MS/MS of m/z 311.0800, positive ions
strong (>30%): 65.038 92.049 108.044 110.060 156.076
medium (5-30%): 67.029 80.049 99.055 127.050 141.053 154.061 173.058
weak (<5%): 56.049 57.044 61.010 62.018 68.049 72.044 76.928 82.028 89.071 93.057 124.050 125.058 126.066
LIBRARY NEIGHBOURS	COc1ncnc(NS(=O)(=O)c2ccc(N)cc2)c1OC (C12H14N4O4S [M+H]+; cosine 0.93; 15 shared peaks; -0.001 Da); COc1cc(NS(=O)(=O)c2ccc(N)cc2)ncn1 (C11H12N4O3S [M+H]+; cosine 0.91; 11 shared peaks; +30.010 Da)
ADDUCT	[M+H]+
FORMULA	C12H14N4O4S
FRAGMENTS	156.076 C6H10N3O2+; 154.061 C6H8N3O2+; 141.053 C5H7N3O2+; 127.050 C5H7N2O2+; 126.066 C5H8N3O+; 124.050 C5H6N3O+; 99.055 C4H7N2O+; 92.049 C6H6N+
CLASS	Benzenoids > Benzene and substituted derivatives > Benzenesulfonamides
NAME	sulfadimethoxine
SMILES	COc1cc(NS(=O)(=O)c2ccc(N)cc2)nc(OC)n1
INSTRUMENT	Orbitrap ID-X
COLLISION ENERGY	NCE 60%
